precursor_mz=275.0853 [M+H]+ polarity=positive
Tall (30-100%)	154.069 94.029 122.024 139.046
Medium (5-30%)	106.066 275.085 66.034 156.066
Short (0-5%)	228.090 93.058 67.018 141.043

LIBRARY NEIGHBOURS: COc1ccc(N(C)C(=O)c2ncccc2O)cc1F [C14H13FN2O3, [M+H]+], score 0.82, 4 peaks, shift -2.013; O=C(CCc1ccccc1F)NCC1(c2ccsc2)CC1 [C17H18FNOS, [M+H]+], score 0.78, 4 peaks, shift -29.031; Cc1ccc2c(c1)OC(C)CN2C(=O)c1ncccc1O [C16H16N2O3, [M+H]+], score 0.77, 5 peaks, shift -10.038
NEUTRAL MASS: 274.0776
FORMULA: C14H14N2O2S
FRAGMENTS: 154.069 C8H12NS+, 139.046 C7H9NS+, 122.024 C6H4NO2+, 106.066 C7H8N+, 94.029 C5H4NO+
SMILES: CSc1cccc(N(C)C(=O)c2ncccc2O)c1
INSTRUMENT: Bruker timsTOF Pro 2
COLLISION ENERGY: stepped 20/40/60 eV
CCS: 157.7
